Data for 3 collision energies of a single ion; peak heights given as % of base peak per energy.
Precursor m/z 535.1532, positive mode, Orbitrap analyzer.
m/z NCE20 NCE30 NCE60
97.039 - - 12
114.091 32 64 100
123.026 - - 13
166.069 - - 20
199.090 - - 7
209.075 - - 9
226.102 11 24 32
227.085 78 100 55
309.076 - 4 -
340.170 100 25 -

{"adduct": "[M+H]+", "fragments": "226.102 C10H16N3OS+; 166.069 C9H12NS+; 123.026 C7H7S+; 114.091 C6H12NO+; 97.039 C4H5N2O+", "formula": "C20H30N4O9S2", "smiles": "O=C(CCCCC1SCC2NC(=O)NC21)NCCCCCC(=O)ON1C(=O)CC(S(=O)(=O)O)C1=O", "name": "Sulfo-nhs-LC-biotin"}
